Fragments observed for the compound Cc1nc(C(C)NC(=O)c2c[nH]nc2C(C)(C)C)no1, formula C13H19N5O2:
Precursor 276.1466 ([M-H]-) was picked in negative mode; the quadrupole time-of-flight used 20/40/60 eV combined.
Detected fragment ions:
high (over 30%):
83.026 [C3H3N2O-] / 192.114 [C10H14N3O-] / 276.148 [C13H18N5O2-]
mid (5 to 30%):
123.092 [C7H11N2-]
CCS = 174.4
